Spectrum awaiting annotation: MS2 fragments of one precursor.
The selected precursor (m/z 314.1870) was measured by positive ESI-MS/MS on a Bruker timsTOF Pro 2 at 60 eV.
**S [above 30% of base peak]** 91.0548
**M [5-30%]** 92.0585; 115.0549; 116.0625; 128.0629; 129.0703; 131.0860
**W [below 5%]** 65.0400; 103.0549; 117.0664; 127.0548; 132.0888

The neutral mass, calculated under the [M+H]+ assumption, is 314.1870 - 1.0073 = 313.1797 Da.
For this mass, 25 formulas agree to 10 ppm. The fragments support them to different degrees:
C11H23N9S 0.0 ppm, 94%
C18H23N3O2 +2.2 ppm, 99%
C11H20FN9O +7.1 ppm, 95%
The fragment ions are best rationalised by C18H23N3O2 (delta +2.2 ppm, RDBE 9).
Key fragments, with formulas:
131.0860 C10H11+, loss of C8H13N3O2
129.0703 C10H9+, loss of C8H15N3O2
116.0625 C9H8+, loss of C9H16N3O2
115.0549 C9H7+, loss of C9H17N3O2
91.0548 C7H7+, loss of C11H17N3O2; benzyl/tropylium
Identified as CCc1nnc(C2CN(CC(C)=Cc3ccccc3)CCO2)o1 (molecular formula C18H23N3O2).
Heads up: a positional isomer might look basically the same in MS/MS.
